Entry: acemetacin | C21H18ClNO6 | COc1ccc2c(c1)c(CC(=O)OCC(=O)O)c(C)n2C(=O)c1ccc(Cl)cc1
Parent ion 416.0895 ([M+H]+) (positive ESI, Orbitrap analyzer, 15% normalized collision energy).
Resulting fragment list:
119.0856	18
138.9946	100	C7H4ClO+
174.0917	14	C11H12NO+
260.0921	10	C14H14NO4+
312.0790	7	C18H15ClNO2+
416.0902	4	C21H19ClNO6+
